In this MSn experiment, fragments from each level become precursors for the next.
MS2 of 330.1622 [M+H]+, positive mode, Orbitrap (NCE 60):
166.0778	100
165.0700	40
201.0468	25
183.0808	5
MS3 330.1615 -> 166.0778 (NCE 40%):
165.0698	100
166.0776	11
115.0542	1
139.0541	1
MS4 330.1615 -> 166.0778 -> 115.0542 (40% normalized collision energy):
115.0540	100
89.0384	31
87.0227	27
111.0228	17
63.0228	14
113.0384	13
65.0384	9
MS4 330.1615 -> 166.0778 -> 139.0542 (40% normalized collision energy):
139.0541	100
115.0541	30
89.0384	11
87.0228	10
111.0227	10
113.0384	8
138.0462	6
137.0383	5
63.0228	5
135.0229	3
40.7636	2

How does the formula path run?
C20H25ClNO+ -(C7H15ClNO)-> C13H10+ -(C4H3)-> C9H7+
C20H25ClNO+ -(C7H15ClNO)-> C13H10+ -(C2H3)-> C11H7+
formula: C20H24ClNO
smiles: Clc1ccc(C(OCCN2CCCCC2)c2ccccc2)cc1
name: cloperastine
